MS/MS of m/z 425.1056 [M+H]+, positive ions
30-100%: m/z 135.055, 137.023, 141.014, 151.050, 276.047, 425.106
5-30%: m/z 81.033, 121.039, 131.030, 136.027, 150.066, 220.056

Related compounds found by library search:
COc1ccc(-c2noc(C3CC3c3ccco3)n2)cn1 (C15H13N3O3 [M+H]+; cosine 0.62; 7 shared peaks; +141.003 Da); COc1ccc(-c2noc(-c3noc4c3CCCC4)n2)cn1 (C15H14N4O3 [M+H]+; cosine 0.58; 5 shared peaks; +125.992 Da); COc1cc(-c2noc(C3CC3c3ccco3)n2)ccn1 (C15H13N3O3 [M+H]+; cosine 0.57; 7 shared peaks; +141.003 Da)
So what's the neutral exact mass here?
424.0983
Formulas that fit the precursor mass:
C21H14F2N4O4 (0.0 ppm), C22H18FN2O4P (-1.2 ppm), C18H21ClN4O4S (+2.6 ppm); 137 CHNOPSFCl formulas within 5 ppm
What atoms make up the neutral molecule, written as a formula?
C21H14F2N4O4
Which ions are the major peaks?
150.066 C7H8N3O+; 141.014 C7H3F2O+; 135.055 C7H7N2O+
Loss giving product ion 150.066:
C14H7F2NO3
DBE:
16
Which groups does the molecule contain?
amide; phenol; methoxy; benzene ring; pyridine; aryl fluoride
Molecular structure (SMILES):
c1c(NC(=O)c2cc(F)cc(F)c2)ccc(-c2nc(-c3ccc(OC)nc3)no2)c1O
MS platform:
Orbitrap ID-X
Energy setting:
merged NCE 20/45/60
